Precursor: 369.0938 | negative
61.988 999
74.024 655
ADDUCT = [M+Cl]-
FORMULA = C18H20ClFN2O
INSTRUMENT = Orbitrap ID-X
COLLISION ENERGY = NCE 60%
